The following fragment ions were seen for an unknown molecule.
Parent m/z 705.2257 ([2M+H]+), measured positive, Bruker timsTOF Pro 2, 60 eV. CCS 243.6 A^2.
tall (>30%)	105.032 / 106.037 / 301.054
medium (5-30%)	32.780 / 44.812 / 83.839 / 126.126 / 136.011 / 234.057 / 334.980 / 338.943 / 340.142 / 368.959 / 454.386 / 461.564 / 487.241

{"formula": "C16H20N2O5S", "groups": "carboxylic acid; amide; sulfonamide; benzene ring; piperidine", "smiles": "O=C(O)C1CCCN(S(=O)(=O)C2CN(C(=O)c3ccccc3)C2)C1"}
